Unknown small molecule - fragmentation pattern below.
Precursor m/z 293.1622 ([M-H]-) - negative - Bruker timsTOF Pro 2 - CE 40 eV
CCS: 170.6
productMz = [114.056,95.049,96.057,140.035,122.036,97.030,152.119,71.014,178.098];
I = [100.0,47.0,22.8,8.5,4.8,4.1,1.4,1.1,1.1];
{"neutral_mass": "294.1692", "fragments": "140.035 C6H6NO3-; 122.036 C5H4N3O-; 114.056 C5H8NO2-; 97.030 C5H5O2-; 96.057 C4H6N3-", "formula": "C14H22N4O3", "rdbe": "6", "groups": "carboxylic acid, urea, pyrazole", "name": "(1r,3r)-3-{[(1-butyl-5-methyl-1H-pyrazol-4-yl)carbamoyl]amino}cyclobutane-1-carboxylic acid", "smiles": "c1(C)c(NC(=O)NC2CC(C(=O)O)C2)cnn1CCCC"}
